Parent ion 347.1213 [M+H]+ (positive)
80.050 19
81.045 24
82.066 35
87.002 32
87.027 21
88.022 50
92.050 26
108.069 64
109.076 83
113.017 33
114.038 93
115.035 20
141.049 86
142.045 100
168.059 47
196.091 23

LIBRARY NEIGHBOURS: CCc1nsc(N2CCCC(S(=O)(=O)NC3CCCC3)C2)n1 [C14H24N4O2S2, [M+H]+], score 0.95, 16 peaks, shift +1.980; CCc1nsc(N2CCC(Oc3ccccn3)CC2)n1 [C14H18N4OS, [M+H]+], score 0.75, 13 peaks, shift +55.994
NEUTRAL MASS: 346.1133
FORMULA: C13H22N4O3S2
FRAGMENTS: 142.045 C5H8N3S+; 141.049 C6H9N2S+; 114.038 C5H8NS+
SMILES: CCc1nsc(N2CCCC(S(=O)(=O)N3CCOCC3)C2)n1
NAME: 4-{[1-(3-ethyl-1,2,4-thiadiazol-5-yl)piperidin-3-yl]sulfonyl}morpholine
INSTRUMENT: Bruker timsTOF Pro 2
COLLISION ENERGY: 60 eV
CCS: 173.0
